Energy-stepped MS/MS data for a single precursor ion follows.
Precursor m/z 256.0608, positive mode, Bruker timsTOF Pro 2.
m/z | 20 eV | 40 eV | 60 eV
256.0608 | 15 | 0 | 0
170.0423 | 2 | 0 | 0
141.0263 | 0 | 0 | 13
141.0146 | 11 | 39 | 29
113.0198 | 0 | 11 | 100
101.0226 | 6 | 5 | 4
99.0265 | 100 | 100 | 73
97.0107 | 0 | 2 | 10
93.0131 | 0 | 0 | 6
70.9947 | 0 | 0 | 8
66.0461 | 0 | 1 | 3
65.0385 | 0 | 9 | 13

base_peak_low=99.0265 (C5H7S+); base_peak_high=113.0198 (C6H3F2+)
Question: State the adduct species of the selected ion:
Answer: [M+H-H2O]+
Question: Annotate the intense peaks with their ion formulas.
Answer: 141.0263 C6H7NOS+; 141.0146 C7H3F2O+; 113.0198 C6H3F2+; 99.0265 C5H7S+; 97.0107 C5H5S+; 65.0385 C5H5+
Question: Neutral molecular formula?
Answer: C12H13F2NO2S
Question: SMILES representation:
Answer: O=C(NCC1(O)CCSC1)c1cccc(F)c1F
Question: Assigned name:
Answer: 2,3-difluoro-N-[(3-hydroxythiolan-3-yl)methyl]benzamide
